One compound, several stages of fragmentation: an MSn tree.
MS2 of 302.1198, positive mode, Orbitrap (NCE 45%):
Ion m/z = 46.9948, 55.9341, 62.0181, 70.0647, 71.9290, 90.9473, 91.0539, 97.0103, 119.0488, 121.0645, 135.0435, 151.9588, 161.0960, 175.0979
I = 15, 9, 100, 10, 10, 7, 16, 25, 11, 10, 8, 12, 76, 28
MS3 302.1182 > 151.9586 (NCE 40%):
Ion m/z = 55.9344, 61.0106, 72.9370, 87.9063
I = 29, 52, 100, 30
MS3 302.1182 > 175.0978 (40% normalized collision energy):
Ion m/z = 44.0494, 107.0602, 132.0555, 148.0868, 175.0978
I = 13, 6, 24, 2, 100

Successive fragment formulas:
C17H20NO2S+ -(C6H7OS)-> C11H13NO+
Question: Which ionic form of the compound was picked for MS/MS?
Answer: [M+H]+
Question: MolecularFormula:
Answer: C17H19NO2S
Question: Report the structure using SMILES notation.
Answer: COc1ccc(C2CCN(C(=O)Cc3cccs3)C2)cc1
